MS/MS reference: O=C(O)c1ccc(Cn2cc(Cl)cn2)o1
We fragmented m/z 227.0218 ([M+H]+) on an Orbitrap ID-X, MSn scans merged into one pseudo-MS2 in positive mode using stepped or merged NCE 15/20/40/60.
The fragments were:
>30%: m/z 51.0228,79.0176,97.0282,125.0231
5-30%: m/z 50.0150,53.0385,69.0333
